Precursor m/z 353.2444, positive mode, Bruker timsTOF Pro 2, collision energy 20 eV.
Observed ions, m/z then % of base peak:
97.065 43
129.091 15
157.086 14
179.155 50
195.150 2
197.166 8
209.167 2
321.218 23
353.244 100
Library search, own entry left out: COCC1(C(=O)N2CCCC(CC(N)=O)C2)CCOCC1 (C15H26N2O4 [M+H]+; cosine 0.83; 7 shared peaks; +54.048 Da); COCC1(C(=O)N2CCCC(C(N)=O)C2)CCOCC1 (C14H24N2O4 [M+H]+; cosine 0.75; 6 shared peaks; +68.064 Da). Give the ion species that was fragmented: [M+H]+. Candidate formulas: C19H38ClFS (+1.3 ppm), C19H32N2O4 (+2.6 ppm), C17H31F3N2O2 (+9.5 ppm), C16H34ClFN4O (-9.6 ppm); 25 CHNOPSFCl formulas within 10 ppm. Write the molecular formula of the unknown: C19H32N2O4. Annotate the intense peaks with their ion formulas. 321.218 C18H29N2O3+; 179.155 C11H19N2+; 97.065 C6H9O+. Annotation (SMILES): COCC1(C(=O)N2CCC(CN3CCCCC3=O)CC2)CCOCC1.
